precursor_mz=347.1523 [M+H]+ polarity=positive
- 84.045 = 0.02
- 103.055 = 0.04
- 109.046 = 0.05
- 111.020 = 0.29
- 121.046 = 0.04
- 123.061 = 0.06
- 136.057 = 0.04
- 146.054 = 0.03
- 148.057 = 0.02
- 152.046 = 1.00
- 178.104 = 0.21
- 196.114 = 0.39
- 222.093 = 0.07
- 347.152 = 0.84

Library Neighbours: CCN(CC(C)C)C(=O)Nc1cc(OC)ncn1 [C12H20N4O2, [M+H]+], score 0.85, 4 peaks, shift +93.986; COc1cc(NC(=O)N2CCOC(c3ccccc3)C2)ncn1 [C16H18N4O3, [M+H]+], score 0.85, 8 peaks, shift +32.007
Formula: C17H19FN4O3
Smiles: COc1cc(NC(=O)N2CC(C)OC(c3ccc(F)cc3)C2)ncn1
Name: 2-(4-fluorophenyl)-N-(6-methoxypyrimidin-4-yl)-6-methylmorpholine-4-carboxamide
Instrument: Bruker timsTOF Pro 2
Collision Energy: 20/40/60 eV combined
Ccs: 185.7
